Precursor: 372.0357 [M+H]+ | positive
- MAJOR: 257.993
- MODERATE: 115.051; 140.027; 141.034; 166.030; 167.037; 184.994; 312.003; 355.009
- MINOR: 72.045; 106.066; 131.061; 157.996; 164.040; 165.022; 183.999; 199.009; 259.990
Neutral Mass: 371.0277
Formula: C13H14ClN5O2S2
Name: [3-({5-[(3-chloro-4-methylphenyl)amino]-1,3,4-thiadiazol-2-yl}sulfanyl)propanoyl]urea
Smiles: Cc1ccc(Nc2nnc(SCCC(=O)NC(N)=O)s2)cc1Cl
Instrument: Bruker timsTOF Pro 2
Collision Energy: stepped 20/40/60 eV
Ccs: 184.2
